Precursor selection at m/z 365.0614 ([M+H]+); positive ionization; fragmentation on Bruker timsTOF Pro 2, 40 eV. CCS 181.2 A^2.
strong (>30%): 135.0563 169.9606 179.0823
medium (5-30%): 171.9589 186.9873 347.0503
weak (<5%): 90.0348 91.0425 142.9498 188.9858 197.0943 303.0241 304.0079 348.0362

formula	C15H17BrN4O2
smiles	CC1Cc2c(C(=O)NCc3ccc(Br)cn3)n[nH]c2C(C)O1
